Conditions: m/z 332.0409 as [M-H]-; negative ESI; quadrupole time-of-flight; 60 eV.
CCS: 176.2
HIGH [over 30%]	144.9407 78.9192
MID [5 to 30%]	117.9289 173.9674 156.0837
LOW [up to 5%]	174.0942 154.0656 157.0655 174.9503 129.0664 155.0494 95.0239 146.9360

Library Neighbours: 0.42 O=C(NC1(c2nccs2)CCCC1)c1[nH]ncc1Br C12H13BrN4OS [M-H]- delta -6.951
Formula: C15H16BrN3O
Precursor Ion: C15H15BrN3O-
Smiles: O=C(NCc1[nH]ncc1Br)C1CCc2ccccc2C1
Name: N-[(4-bromo-1H-pyrazol-5-yl)methyl]-1,2,3,4-tetrahydronaphthalene-2-carboxamide
